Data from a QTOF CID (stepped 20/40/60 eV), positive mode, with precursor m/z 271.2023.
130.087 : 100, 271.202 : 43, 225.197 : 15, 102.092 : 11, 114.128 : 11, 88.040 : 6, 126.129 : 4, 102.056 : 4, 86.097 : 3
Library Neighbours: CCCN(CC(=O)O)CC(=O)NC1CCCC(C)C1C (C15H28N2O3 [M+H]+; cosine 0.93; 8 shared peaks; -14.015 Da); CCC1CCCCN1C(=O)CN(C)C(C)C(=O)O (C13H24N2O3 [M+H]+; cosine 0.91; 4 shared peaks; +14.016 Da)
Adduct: [M+H]+
Candidate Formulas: C14H26N2O3 (+2.5 ppm), C12H23FN6 (-6.7 ppm), C14H26F4 (-7.6 ppm), C7H23FN8O2 (+8.2 ppm)
Formula: C14H26N2O3
Smiles: CCCN(CC(=O)O)CC(=O)N1CC(C)CC(C)C1
Name: 2-{[2-(3,5-dimethylpiperidin-1-yl)-2-oxoethyl](propyl)amino}acetic acid
